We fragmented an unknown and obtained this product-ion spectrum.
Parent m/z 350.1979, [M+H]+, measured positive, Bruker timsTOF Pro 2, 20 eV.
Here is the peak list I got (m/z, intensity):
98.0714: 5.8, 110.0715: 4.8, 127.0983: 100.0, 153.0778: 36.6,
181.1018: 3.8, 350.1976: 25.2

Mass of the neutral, [M+H]+ basis: 350.1979 - 1.0073 = 349.1906 Da
Mass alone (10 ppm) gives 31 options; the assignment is C20H23N5O, error +1.0 ppm, RDBE 12.
Peak-by-peak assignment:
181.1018 C14H13+, loss of C6H11N5O
153.0778 C6H9N4O+, loss of C14H15N
127.0983 C5H11N4+, loss of C15H13NO
110.0715 C5H8N3+, loss of C15H16N2O
98.0714 C4H8N3+, loss of C16H16N2O
What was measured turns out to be CCn1cnnc1CNC(=O)NCc1cccc(-c2cccc(C)c2)c1, i.e. C20H23N5O.
